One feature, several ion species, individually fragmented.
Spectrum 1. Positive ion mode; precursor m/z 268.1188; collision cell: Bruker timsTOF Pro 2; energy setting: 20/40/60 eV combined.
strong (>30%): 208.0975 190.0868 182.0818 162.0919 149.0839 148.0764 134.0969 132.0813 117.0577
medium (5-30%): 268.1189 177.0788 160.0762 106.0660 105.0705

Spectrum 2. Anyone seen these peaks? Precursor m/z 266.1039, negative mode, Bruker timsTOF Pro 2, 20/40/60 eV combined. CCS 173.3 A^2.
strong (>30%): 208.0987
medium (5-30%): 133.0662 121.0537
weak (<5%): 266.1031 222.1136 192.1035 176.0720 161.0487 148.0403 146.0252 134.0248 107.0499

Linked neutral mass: 267.1115 from 268.1188 as [M+H]+; 267.1112 from 266.1039 as [M-H]-
1. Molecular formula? C13H17NO5
2. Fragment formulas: from the [M+H]+ precursor, 190.0868 C11H12NO2+; 182.0818 C9H12NO3+; 162.0919 C10H12NO+; 132.0813 C9H10N+; 117.0577 C8H7N+
3. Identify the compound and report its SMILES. COC(C)C(=O)Nc1ccc(OCC(=O)O)cc1C
